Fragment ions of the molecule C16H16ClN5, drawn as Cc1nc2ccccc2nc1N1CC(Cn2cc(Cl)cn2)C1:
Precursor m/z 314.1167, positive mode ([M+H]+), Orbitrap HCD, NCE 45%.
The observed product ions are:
(115.0056,5) [C4H4ClN2+]|(143.0602,25) [C9H7N2+]|(145.0759,9) [C9H9N2+]|(155.0369,19) [C7H8ClN2+]|(172.0868,78) [C10H10N3+]|(197.0947,3) [C12H11N3+]|(212.1183,100) [C13H14N3+]|(314.1167,9) [C16H17ClN5+]
